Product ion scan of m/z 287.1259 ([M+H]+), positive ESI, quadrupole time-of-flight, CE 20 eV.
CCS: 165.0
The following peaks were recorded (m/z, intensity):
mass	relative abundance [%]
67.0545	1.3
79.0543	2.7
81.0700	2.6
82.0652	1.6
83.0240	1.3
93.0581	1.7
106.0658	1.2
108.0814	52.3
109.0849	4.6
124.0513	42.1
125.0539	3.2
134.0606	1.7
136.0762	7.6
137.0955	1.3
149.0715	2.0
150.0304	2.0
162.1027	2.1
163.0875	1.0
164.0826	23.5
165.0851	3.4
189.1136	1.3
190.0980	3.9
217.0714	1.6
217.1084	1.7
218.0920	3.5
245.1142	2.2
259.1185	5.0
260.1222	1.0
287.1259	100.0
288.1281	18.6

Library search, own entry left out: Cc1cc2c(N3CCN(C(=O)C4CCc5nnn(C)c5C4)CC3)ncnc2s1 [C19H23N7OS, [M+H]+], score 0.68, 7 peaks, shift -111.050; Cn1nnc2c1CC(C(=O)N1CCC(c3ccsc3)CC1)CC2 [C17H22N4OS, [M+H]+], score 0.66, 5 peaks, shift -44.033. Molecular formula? C13H14N6O2. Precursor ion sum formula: C13H15N6O2+. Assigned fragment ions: 190.0980 C10H12N3O+, 164.0826 C8H10N3O+, 124.0513 C5H6N3O+. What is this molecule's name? 1-methyl-6-[3-(2-methyl-1,3-oxazol-4-yl)-1,2,4-oxadiazol-5-yl]-4,5,6,7-tetrahydro-1H-1,2,3-benzotriazole. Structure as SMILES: Cc1nc(-c2noc(C3CCc4nnn(C)c4C3)n2)co1.
